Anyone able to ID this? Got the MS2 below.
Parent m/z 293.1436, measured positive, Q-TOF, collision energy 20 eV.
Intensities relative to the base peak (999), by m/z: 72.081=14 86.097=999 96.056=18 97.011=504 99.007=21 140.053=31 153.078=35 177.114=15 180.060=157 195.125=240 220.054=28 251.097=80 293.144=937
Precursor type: [M+H]+. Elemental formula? C14H20N4OS. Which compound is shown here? 2-[methyl(propan-2-yl)amino]-N-{1-[(thiophen-3-yl)methyl]-1H-pyrazol-5-yl}acetamide. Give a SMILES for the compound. C(c1ccsc1)n1nccc1NC(=O)CN(C)C(C)C.
